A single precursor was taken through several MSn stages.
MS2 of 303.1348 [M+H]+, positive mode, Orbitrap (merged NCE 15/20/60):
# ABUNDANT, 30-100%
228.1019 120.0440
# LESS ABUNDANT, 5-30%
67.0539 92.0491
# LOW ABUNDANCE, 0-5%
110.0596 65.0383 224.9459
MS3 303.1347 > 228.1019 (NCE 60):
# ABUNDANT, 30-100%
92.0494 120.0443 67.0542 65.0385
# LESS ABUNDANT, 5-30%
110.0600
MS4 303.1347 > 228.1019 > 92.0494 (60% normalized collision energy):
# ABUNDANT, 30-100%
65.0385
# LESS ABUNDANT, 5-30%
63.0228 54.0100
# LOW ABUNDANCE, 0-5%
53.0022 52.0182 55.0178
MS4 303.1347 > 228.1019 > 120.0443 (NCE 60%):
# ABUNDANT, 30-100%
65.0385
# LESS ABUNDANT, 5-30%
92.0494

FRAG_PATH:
C16H19N2O4+ -(C2H5NO2)-> C14H14NO2+ -(C8H8O2)-> C6H6N+
C16H19N2O4+ -(C2H5NO2)-> C14H14NO2+ -(C7H8O)-> C7H6NO+
1. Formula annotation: C16H18N2O4
2. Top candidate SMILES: O=C(O)CNC(=O)c1ccc(NC(=O)CC2C=CCC2)cc1
